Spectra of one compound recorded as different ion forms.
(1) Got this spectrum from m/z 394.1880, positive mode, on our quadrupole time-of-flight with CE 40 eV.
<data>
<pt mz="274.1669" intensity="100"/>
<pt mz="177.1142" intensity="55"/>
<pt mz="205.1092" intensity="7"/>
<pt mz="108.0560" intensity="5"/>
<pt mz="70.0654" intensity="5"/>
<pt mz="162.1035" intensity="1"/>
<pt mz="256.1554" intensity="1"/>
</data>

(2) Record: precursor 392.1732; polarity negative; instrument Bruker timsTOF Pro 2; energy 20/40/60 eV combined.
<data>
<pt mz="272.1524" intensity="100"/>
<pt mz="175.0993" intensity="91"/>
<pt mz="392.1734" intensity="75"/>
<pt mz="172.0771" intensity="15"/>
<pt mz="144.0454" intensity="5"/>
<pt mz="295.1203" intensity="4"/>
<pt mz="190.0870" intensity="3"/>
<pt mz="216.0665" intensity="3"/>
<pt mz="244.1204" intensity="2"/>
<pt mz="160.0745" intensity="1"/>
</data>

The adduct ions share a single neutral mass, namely 393.1807 from 394.1880 as [M+H]+; 393.1805 from 392.1732 as [M-H]-.
Q: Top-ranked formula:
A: C21H23N5O3
Q: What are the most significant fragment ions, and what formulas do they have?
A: from the [M+H]+ precursor, 274.1669 C14H20N5O+, 205.1092 C10H13N4O+, 177.1142 C9H13N4+, 70.0654 C4H8N+
Q: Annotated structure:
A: CC(C)c1nnc2ccc(NC(=O)C3CCCN3C(=O)c3ccccc3O)cn12
